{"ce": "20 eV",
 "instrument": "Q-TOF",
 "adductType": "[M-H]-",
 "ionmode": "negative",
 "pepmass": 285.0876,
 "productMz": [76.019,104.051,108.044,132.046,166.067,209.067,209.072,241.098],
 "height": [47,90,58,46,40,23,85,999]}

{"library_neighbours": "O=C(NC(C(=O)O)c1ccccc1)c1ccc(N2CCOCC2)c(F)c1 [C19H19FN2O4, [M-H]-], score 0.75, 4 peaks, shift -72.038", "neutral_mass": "286.0954", "formula": "C15H14N2O4", "fragments": "241.098 C14H13N2O2-; 209.072 C13H9N2O-; 132.046 C8H6NO-; 108.044 C6H6NO-; 104.051 C7H6N-; 76.019 C5H2N-", "smiles": "c1(C(=O)NC(C(=O)O)c2ccccc2)ccc(OC)nc1"}
